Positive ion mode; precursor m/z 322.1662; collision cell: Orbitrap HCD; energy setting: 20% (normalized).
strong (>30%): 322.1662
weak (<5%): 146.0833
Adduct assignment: [M+H]+. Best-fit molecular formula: C18H19N5O. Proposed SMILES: COc1cc(N2CCC(c3ccc4cccnc4n3)CC2)ncn1.
